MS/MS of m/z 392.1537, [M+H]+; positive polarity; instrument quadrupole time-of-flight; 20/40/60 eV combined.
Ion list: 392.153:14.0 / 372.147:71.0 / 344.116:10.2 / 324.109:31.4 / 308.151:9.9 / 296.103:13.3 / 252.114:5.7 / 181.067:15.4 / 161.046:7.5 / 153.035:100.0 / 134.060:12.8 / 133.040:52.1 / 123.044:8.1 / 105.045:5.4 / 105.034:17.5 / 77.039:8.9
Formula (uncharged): C18H19F2N5O3. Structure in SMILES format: CCOc1cc(CN(C)C(=O)c2cnc3c(c2)nnn3C)ccc1OC(F)F.
